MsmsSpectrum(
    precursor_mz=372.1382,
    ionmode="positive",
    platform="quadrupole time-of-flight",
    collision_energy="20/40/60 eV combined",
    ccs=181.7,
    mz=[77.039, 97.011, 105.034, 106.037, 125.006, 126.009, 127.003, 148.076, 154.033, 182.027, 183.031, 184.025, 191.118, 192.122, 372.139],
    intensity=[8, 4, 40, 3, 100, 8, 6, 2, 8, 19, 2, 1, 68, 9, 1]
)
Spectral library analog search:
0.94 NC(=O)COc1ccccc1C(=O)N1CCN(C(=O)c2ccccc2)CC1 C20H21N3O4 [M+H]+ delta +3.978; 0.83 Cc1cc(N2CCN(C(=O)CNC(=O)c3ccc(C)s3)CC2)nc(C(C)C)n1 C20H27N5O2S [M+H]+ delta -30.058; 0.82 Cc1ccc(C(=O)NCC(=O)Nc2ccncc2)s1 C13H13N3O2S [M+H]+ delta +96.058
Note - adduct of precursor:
[M+H]+
What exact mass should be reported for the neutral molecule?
371.1304
Which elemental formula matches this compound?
C19H21N3O3S
What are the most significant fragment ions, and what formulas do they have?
191.118 C11H15N2O+; 182.027 C8H8NO2S+; 125.006 C6H5OS+; 105.034 C7H5O+; 77.039 C6H5+
Write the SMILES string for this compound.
Cc1ccc(C(=O)NCC(=O)N2CCN(C(=O)c3ccccc3)CC2)s1
